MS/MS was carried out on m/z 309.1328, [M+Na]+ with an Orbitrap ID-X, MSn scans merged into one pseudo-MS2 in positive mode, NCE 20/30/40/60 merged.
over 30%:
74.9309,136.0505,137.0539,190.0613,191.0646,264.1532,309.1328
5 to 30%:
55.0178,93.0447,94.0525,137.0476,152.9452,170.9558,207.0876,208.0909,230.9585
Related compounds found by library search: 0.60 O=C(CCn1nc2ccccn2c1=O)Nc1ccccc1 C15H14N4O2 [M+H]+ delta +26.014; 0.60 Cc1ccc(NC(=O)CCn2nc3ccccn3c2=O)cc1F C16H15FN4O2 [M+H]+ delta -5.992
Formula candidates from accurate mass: C7H20ClFN8O (+1.1 ppm), C15H18N4O2 (+2.1 ppm), C11H23FO7 (+2.8 ppm); 11 CHNOPSFCl formulas within 5 ppm
Which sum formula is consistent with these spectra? C15H18N4O2
Give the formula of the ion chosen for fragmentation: C15H18N4NaO2+
Precursor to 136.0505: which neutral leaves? C9H12NNaO
2D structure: C1CCN(C(=O)c2cn(C)nn2)c2ccc(OC)cc2C1
